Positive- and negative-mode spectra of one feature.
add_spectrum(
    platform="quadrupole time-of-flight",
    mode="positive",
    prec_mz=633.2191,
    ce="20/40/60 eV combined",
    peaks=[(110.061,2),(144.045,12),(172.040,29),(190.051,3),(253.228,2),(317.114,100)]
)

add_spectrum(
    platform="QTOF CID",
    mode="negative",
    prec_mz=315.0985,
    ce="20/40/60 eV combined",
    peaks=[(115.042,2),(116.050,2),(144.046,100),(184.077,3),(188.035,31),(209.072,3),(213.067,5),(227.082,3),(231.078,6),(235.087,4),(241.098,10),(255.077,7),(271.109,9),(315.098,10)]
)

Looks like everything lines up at 316.1059 from 633.2191 as [2M+H]+, 316.1058 from 315.0985 as [M-H]- neutral.
- Neutral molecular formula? C16H16N2O5
- Fragment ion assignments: from the [2M+H]+ precursor, 317.114 C16H17N2O5+; 172.040 C10H6NO2+; 144.045 C9H6NO+
- Which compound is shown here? 2-[4-(1-oxo-1,2-dihydroisoquinoline-3-carbonyl)morpholin-2-yl]acetic acid
- Structure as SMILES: O=C(O)CC1CN(C(=O)c2cc3ccccc3c(=O)[nH]2)CCO1
